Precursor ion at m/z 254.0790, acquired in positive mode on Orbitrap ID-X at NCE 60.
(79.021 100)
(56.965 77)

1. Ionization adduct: [M+Na]+
2. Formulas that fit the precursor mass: C5H15ClFN5O2 (-0.2 ppm), C13H13NO3 (+1.0 ppm), C8H16F3NOS (-3.0 ppm); 7 CHNOPSFCl formulas within 5 ppm
3. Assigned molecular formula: C13H13NO3
